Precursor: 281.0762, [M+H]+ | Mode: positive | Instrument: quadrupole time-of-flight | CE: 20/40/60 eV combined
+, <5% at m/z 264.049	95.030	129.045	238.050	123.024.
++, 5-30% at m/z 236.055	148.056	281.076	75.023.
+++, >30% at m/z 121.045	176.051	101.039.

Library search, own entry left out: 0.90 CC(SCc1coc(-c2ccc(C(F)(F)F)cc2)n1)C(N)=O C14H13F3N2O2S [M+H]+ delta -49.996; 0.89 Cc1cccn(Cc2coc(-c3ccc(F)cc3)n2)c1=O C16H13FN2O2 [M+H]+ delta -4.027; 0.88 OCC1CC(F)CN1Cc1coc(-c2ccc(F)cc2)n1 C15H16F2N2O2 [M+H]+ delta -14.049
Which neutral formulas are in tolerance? C7H13ClN6O4 (+0.9 ppm), C8H8F4N6O (-2.3 ppm), C13H13FN2O2S (+2.7 ppm), C13H8N6O2 (-7.0 ppm), C15H14ClFO2 (+8.2 ppm); 43 CHNOPSFCl formulas within 10 ppm
Formula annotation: C13H13FN2O2S
Which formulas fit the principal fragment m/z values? 236.055 C12H11FNOS+; 176.051 C10H7FNO+; 148.056 C9H7FN+
Substructure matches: amide; thioether; benzene ring; aryl fluoride
Proposed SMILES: c1(-c2nc(CSC(C)C(N)=O)co2)ccc(F)cc1
